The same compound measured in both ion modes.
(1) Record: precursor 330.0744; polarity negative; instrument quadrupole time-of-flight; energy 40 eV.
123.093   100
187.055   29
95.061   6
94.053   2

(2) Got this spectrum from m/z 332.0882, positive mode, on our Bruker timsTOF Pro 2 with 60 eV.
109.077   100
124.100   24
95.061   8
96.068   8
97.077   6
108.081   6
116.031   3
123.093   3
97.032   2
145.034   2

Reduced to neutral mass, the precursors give 331.0817 from 330.0744 as [M-H]-; 331.0809 from 332.0882 as [M+H]+.
Give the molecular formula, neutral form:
C13H15F2N3O3S
What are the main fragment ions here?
from the [M+H]+ precursor, 124.100 C7H12N2+, 108.081 C7H10N+, 97.077 C5H9N2+, 96.068 C5H8N2+, 95.061 C5H7N2+
Top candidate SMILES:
CCn1nc(C)c(S(=O)(=O)Nc2cc(F)cc(F)c2O)c1C
Putative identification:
N-(3,5-difluoro-2-hydroxyphenyl)-1-ethyl-3,5-dimethyl-1H-pyrazole-4-sulfonamide
